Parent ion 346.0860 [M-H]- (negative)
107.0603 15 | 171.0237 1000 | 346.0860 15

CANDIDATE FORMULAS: C14H19F2N3OS2 (-1.4 ppm), C16H17N3O4S (-2.0 ppm), C11H20F2NO7P (-3.7 ppm), C11H12F3N7O3 (-6.0 ppm); 88 CHNOPSFCl formulas within 10 ppm
FORMULA: C16H17N3O4S
SMILES: O=C(O)C1CCN(S(=O)(=O)c2cnc3n2CCC3)c2ccccc21
INSTRUMENT: Bruker timsTOF Pro 2
COLLISION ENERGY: 20 eV
CCS: 193.0
